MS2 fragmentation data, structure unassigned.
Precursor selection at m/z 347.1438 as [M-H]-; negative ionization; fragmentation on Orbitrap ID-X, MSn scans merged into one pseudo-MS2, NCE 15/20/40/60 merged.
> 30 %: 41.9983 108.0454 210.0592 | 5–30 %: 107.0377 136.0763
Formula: C18H24N2O3S. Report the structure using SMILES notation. N(C(=O)NCCC(CCO)c1cccs1)c1ccccc1OCC.
